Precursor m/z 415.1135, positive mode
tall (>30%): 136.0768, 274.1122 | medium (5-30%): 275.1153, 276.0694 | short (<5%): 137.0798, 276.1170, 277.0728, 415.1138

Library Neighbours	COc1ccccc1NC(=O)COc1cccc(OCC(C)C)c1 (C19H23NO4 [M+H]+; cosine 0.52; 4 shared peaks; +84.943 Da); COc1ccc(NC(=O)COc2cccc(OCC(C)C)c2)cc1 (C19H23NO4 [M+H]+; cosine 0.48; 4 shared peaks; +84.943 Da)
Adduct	[M+H]+
Formula	C21H19FN2O4S
Precursor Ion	C21H20FN2O4S+
Fragments	276.0694 C14H14NO3S+
Groups	amide, methoxy, aniline nitrogen, sulfonamide, benzene ring, aryl fluoride
Smiles	COc1ccccc1N(CC(=O)Nc1cccc(F)c1)S(=O)(=O)c1ccccc1
Instrument	Bruker timsTOF Pro 2
Collision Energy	20 eV
Ccs	192.4
